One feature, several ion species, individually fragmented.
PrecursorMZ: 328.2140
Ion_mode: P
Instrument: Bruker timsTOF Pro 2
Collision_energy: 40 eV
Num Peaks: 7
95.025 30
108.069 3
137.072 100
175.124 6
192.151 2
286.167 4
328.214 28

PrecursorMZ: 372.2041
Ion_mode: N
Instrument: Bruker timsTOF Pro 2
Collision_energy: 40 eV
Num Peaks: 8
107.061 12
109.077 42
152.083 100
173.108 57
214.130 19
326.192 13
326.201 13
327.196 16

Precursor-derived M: 327.2067 from 328.2140 as [M+H]+, 327.2059 from 372.2041 as [M+HCOO]-.
1. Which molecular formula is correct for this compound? C18H25N5O
2. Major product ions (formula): from the [M+HCOO]- precursor, 326.201 C18H24N5O-, 173.108 C11H13N2-, 152.083 C7H10N3O-, 109.077 C6H9N2-, 107.061 C6H7N2-
3. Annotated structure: c1cnccc1N1CCC(CNC(=O)c2cnn(CCC)c2)CC1
